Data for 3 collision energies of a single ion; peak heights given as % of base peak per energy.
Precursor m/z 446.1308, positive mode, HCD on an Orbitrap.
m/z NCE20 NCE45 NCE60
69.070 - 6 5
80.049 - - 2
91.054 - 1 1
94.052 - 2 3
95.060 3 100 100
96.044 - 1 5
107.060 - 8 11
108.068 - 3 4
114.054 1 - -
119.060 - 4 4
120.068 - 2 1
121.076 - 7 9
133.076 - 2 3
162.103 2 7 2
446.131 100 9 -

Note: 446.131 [C20H24N5O3S2+] is the top peak at low CE, replaced by 95.060 [C5H7N2+] once the energy is high.
Adduct	[M+H]+
Fragments	107.060 C6H7N2+, 95.060 C5H7N2+
Formula	C20H23N5O3S2
Name	1-{[4-(5-CYCLOPENTYL-1,2,4-OXADIAZOL-3-YL)THIOPHEN-2-YL]SULFONYL}-4-(PYRIDIN-2-YL)PIPERAZINE
Smiles	O=S(=O)(c1cc(-c2noc(C3CCCC3)n2)cs1)N1CCN(c2ccccn2)CC1
